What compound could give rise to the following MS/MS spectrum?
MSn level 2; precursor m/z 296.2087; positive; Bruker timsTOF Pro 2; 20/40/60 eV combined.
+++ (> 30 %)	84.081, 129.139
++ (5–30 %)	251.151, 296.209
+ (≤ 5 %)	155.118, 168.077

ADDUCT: [M+H]+
FORMULA: C14H25N5O2
SMILES: CN(C)CC1CCCN1C(=O)Nc1cnn(CCOC)c1
